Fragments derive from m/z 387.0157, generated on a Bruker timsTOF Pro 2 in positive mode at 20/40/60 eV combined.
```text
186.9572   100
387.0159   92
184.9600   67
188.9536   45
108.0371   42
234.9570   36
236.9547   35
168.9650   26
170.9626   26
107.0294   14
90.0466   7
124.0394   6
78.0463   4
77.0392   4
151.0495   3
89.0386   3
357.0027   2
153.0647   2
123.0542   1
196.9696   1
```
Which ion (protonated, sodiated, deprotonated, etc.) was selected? [M+H]+. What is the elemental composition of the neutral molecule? C15H13BrF2N2O3. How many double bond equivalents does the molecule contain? 9. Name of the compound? 3-{[3-bromo-2-(difluoromethoxy)phenyl]methyl}-3H,4H,5H,7H,8H-pyrano[4,3-d]pyrimidin-4-one. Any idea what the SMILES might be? O=c1c2c(ncn1Cc1cccc(Br)c1OC(F)F)CCOC2.
